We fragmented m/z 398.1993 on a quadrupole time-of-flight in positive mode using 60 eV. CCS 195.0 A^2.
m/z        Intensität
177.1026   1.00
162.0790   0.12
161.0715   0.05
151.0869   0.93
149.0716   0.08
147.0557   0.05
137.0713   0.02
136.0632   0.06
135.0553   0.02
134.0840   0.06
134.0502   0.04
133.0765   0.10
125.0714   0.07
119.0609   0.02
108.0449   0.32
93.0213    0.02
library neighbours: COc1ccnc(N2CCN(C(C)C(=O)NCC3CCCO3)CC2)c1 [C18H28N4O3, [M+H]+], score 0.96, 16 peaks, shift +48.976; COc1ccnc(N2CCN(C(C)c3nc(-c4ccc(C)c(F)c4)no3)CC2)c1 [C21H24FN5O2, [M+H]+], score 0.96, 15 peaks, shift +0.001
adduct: [M+H]+
formula: C21H24FN5O2
fragments: 177.1026 C10H13N2O+, 161.0715 C9H9N2O+, 151.0869 C8H11N2O+, 147.0557 C8H7N2O+, 133.0765 C8H9N2+, 125.0714 C6H9N2O+, 108.0449 C6H6NO+
name: 1-{1-[3-(4-fluoro-3-methylphenyl)-1,2,4-oxadiazol-5-yl]ethyl}-4-(4-methoxypyridin-2-yl)piperazine
smiles: COc1ccnc(N2CCN(C(C)c3nc(-c4ccc(F)c(C)c4)no3)CC2)c1
